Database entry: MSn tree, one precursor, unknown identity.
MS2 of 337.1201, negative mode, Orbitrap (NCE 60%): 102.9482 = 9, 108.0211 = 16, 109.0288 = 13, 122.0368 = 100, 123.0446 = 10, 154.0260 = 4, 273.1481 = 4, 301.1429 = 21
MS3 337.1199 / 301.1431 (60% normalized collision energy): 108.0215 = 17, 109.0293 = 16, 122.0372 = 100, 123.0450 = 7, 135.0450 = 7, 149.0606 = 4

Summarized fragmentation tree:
C18H22ClO4-, minus ClH gives C18H21O4-
Adduct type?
[M+Cl]-
Which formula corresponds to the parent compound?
C18H22O4
From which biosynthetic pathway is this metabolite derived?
Shikimates and Phenylpropanoids; Lignans
Predicted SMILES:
CC(Cc1ccc(O)c(O)c1)C(C)Cc1ccc(O)c(O)c1
Compound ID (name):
Masoprocol
